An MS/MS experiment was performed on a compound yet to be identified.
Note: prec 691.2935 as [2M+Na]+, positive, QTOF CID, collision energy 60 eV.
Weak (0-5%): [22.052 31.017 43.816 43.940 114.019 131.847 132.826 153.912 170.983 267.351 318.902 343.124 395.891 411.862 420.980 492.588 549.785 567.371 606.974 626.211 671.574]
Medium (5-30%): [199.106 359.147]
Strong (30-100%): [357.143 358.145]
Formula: C17H22N2O5
Rdbe: 8
Smiles: COc1ccc2c(c1)OCCN(C(=O)C1CN(C(C)=O)CCO1)C2
